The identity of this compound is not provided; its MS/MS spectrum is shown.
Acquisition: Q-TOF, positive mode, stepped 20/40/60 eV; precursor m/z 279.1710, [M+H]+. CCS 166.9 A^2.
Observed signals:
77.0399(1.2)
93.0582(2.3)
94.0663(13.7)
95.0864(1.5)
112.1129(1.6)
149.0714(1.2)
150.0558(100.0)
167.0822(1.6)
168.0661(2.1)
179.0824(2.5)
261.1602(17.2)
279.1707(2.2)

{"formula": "C15H22N2O3", "smiles": "Cc1cc(C)c(C(=O)NCC(O)C2CCCC2)c(=O)[nH]1"}
